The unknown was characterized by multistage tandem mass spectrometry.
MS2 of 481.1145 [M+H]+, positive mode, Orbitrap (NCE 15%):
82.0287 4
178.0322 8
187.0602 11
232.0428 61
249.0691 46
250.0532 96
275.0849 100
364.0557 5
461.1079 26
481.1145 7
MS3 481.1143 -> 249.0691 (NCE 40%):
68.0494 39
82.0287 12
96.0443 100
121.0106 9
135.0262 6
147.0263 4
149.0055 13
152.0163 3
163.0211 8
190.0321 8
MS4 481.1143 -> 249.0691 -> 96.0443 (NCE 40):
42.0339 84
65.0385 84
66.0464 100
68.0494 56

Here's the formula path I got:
C21H20F3N4O4S+ -(C9H7F3N2O2)-> C12H13N2O2S+ -(C7H7NOS)-> C5H6NO+
{"formula": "C21H19F3N4O4S", "smiles": "Cc1cc(CSc2ccccc2C(=O)NCCNc2ccc(C(F)(F)F)cc2[N+](=O)[O-])on1"}
